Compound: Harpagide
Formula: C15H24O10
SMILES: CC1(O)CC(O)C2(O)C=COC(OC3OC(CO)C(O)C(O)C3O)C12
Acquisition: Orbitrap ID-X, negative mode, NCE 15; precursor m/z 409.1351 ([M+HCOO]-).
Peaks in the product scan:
> 30 % | 363.1286
5–30 % | 409.1343; 201.0758; 183.0653; 179.0553
